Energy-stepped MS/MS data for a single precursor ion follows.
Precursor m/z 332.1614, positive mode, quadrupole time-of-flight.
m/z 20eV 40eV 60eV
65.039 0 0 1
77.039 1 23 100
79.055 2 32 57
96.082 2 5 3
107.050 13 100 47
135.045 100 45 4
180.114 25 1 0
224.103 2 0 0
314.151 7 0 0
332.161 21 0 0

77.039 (C6H5+) becomes the base peak at high energy, while 135.045 (C8H7O2+) holds that role at low energy.
{"adduct": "[M+H]+", "fragments": "180.114 C9H14N3O+, 135.045 C8H7O2+, 107.050 C7H7O+, 79.055 C6H7+, 77.039 C6H5+", "formula": "C17H21N3O4", "smiles": "Cc1noc(CC2(O)CCCN(C(=O)c3ccoc3C3CC3)C2)n1"}
